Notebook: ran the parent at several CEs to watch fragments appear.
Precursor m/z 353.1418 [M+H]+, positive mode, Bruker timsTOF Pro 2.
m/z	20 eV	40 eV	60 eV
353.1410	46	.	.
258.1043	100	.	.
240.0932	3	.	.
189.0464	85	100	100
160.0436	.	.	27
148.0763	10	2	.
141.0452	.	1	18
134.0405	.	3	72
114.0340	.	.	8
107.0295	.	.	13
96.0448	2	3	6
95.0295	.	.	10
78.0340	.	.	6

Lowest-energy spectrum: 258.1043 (C14H13FN3O+) on top. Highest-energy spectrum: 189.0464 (C10H6FN2O+) on top.
Fragments	258.1043 C14H13FN3O+, 189.0464 C10H6FN2O+, 160.0436 C9H5FN2+, 141.0452 C9H5N2+
Formula	C19H17FN4O2
Smiles	O=C(c1ccn(-c2ccccc2F)n1)N1CCC(Oc2ccccn2)C1
